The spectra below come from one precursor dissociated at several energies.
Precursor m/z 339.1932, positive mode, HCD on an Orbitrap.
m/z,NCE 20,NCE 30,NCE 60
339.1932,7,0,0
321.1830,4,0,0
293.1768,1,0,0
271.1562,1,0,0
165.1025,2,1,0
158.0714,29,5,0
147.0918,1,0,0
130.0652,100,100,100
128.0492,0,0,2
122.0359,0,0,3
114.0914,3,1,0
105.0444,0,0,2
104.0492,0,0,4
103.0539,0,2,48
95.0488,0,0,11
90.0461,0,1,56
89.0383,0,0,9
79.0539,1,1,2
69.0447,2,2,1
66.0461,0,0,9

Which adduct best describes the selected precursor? [M+H]+. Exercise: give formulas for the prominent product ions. 158.0714 C9H8N3+; 130.0652 C9H8N+; 103.0539 C8H7+; 95.0488 C6H7O+; 90.0461 C7H6+. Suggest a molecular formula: C18H22N6O. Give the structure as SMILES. c1cc(CNC2CC(Cn3cccn3)CC2O)ccc1-n1ccnn1.
